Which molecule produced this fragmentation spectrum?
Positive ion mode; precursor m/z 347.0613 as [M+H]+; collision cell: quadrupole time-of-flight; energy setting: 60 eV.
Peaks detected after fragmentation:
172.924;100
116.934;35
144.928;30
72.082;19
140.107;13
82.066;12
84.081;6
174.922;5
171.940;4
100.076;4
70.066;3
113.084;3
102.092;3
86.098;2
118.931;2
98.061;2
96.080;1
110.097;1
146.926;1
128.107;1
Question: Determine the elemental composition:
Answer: C13H19BrN2O4
Question: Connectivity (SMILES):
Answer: CC1COCC(CO)(CNC(=O)c2coc(Br)c2)N1C
